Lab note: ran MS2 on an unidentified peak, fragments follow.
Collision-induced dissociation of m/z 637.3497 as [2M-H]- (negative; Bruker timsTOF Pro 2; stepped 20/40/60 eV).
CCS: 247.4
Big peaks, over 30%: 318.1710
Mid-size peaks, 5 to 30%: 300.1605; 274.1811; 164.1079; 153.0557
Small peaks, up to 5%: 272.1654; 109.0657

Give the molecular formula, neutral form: C18H25NO4
Tentative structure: CCC(C)Oc1cccc(NC(=O)C2CCCCC2C(=O)O)c1
